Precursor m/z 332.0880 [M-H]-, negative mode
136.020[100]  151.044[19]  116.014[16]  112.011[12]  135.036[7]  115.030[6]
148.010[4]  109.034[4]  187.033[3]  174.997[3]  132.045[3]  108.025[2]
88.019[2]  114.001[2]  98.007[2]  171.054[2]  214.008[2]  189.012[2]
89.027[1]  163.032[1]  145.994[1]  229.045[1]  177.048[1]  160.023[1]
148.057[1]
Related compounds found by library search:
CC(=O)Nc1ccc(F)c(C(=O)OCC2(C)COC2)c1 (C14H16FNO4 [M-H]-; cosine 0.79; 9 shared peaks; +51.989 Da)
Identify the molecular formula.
C16H16FN3O2S
Formula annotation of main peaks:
151.044 C8H6FNO-; 148.010 C7H4N2S-; 136.020 C7H3FNO-; 116.014 C7H2NO-; 112.011 C4H4N2S-
Which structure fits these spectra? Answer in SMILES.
CC(=O)Nc1ccc(F)c(C(=O)N(c2nc(C)cs2)C2CC2)c1
Which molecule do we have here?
N-cyclopropyl-5-acetamido-2-fluoro-N-(4-methyl-1,3-thiazol-2-yl)benzamide
Instrument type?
Bruker timsTOF Pro 2
Which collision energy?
60 eV
Collision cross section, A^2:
179.1
